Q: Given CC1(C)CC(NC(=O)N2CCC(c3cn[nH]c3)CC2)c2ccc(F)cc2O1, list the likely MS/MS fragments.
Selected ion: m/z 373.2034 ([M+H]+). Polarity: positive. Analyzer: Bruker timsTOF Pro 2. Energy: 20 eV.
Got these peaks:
> 30 %:
179.088 [C11H12FO+] 195.125
5–30 %:
178.099 373.204 [C20H26FN4O2+]
Ion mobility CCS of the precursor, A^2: 195.0
